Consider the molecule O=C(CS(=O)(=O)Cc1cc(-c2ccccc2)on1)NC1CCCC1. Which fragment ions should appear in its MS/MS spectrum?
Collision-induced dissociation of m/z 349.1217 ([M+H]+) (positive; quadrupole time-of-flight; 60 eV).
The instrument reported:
# Intense [>30%]
77.0387 [C6H5+] 103.0546 105.0339 130.0658 [C9H8N+]
# Moderate [5-30%]
91.0545 104.0495 131.0496 158.0614 [C10H8NO+] 159.0688 [C10H9NO+]
# Faint [<5%]
80.0131 [C4H2NO+] 102.0465 115.0542 128.0497 [C9H6N+]
